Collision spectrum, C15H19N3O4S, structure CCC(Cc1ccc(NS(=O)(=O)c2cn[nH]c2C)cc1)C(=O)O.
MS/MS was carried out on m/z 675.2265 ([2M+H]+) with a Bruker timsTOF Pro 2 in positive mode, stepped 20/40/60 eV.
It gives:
106.0642 | 7 [C7H8N+] / 106.0683 | 4 / 146.0919 | 5 / 250.0646 | 100 [C11H12N3O2S+] / 251.0739 | 4 / 292.1117 | 36 [C14H18N3O2S+] / 338.1168 | 74 [C15H20N3O4S+]
